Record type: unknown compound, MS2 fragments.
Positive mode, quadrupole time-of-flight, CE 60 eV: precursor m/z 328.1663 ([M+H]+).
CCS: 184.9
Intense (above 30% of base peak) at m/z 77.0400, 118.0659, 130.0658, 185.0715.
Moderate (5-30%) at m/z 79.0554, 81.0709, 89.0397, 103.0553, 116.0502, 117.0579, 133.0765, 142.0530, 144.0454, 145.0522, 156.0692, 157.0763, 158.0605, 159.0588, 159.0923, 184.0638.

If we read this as [M+H]+, the neutral should be 328.1663 - 1.0073 = 327.1590 Da.
Of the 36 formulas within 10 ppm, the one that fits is C18H21N3O3 (+2.2 ppm, RDBE 10).
Annotated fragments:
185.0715 C11H9N2O+, loss of C7H13NO2
142.0530 C9H6N2+, loss of C9H16NO3
118.0659 C8H8N+, loss of C10H14N2O3
116.0502 C8H6N+, loss of C10H16N2O3
77.0400 C6H5+, loss of C12H17N3O3; phenyl
These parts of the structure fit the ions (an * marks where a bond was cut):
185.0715 *C(=O)c1cnn(-c2ccccc2)c1C
142.0530 *c1cnn(-c2ccccc2)c1*
77.0400 *c1ccccc1
These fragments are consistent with rac-(1R,2S)-2-(5-methyl-1-phenyl-1H-pyrazole-4-amido)cyclohexane-1-carboxylic acid, C18H21N3O3 (Cc1c(C(=O)NC2CCCCC2C(=O)O)cnn1-c1ccccc1).
